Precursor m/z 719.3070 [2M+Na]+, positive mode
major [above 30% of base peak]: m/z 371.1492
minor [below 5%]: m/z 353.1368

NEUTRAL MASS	348.1586
FORMULA	C20H20N4O2
INSTRUMENT	Bruker timsTOF Pro 2
COLLISION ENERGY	60 eV
CCS	261.1
